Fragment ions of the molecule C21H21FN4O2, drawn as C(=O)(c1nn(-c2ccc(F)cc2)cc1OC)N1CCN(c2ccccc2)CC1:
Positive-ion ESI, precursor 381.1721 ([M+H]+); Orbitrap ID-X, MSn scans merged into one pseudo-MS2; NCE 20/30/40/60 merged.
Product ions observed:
[
381.1717 12 = C21H22FN4O2+
262.0984 10 = C13H13FN3O2+
219.0564 100 = C11H8FN2O2+
218.0726 9 = C11H9FN3O+
161.1071 6 = C10H13N2+
123.0351 53
122.0399 52
113.0396 40
109.0446 16 = C7H6F+
95.0290 16 = C6H4F+
83.0290 8
75.0228 99 = C6H3+
74.0150 12
70.0284 10 = C3H4NO+
57.0134 5
56.0494 3 = C3H6N+
]
